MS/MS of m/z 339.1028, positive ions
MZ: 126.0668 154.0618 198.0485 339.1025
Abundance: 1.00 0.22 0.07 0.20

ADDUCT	[M+H]+
NEUTRAL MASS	338.0946
FORMULA	C15H16ClFN4O2
FRAGMENTS	198.0485 C10H10ClFN+; 154.0618 C6H8N3O2+
RDBE	9
SMILES	Cc1nn(CC(=O)N2CCCc3c(F)ccc(Cl)c32)c(=O)n1C
INSTRUMENT	Bruker timsTOF Pro 2
COLLISION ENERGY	20 eV
CCS	171.8
